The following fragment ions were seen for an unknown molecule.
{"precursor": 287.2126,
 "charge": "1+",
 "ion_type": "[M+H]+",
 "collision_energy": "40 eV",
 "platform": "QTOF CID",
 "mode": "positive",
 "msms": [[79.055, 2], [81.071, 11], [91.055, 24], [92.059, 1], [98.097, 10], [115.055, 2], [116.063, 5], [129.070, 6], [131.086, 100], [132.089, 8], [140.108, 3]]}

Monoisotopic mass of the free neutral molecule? 286.2045
Precursor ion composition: C18H27N2O+
List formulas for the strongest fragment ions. 131.086 C10H11+; 129.070 C10H9+; 98.097 C6H12N+; 91.055 C7H7+; 81.071 C6H9+
Formula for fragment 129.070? C10H9+
Loss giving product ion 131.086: C8H16N2O
Peaks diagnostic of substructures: 91.055 = benzyl/tropylium
Formula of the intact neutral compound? C18H26N2O
Unsaturation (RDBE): 7
Substructures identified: amide; secondary amine; benzene ring
Translate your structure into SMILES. CC(=O)NC1CCC(NCC2CCc3ccccc32)CC1
What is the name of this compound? N-(4-{[(2,3-dihydro-1H-inden-1-yl)methyl]amino}cyclohexyl)acetamide
